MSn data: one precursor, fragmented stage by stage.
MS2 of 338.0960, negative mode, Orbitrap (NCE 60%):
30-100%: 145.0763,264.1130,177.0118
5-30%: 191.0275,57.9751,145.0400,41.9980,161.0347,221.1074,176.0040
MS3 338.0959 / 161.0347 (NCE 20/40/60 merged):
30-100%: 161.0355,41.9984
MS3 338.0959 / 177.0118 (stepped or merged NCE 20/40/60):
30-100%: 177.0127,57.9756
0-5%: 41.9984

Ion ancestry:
C18H16N3O2S-, minus C10H11NO gives C8H5N2OS-
adduct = [M-H]-
formula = C18H17N3O2S
smiles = Cc1cccc(C)c1NC(=O)CSc1nc(=O)c2ccccc2[nH]1
